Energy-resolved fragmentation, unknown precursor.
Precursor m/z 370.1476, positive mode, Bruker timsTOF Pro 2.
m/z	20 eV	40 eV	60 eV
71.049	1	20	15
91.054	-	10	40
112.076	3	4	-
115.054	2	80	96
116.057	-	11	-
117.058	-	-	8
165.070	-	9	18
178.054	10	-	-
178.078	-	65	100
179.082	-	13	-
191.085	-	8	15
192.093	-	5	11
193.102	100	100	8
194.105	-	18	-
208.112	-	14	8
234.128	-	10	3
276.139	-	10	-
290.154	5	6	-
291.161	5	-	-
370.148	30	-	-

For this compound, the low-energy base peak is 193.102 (C15H13+) and the high-energy base peak is 178.078 (C14H10+).
Q: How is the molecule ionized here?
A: [M+H]+
Q: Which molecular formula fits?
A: C21H23NO3S
Q: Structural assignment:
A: CS(=O)(=O)C1(C(=O)N2Cc3ccccc3C(c3ccccc3)C2)CCC1
